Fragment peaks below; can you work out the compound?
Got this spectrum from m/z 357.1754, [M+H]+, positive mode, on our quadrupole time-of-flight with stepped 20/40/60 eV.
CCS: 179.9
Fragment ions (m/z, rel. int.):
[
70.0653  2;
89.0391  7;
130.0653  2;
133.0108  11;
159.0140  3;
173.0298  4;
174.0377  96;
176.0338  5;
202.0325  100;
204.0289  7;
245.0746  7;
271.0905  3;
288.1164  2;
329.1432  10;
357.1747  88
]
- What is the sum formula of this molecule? C19H24N4OS
- Enter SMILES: Cc1nc(-c2cccc(C(=O)N3CCN(C4CCNC4)CC3)c2)cs1
